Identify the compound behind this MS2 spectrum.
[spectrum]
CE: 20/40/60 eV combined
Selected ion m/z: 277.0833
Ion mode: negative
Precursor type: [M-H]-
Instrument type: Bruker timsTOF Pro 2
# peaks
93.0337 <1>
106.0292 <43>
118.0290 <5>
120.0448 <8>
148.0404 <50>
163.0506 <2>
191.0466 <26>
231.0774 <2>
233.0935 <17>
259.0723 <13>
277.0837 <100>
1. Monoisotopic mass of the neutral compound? 278.0903
2. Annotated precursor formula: C13H13N2O5-
3. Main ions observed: 259.0723 C13H11N2O4-; 233.0935 C12H13N2O3-; 191.0466 C9H7N2O3-; 148.0404 C8H6NO2-; 106.0292 C6H4NO-
4. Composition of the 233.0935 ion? C12H13N2O3-
5. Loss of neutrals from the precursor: H2O (water) to 259.0723; CO2 (carbon dioxide) to 233.0935
6. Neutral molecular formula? C13H14N2O5
7. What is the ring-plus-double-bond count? 8
8. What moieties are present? carboxylic acid; amide; lactam; benzene ring
9. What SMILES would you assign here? O=C(O)CCCNC(=O)c1ccc2c(c1)OCC(=O)N2
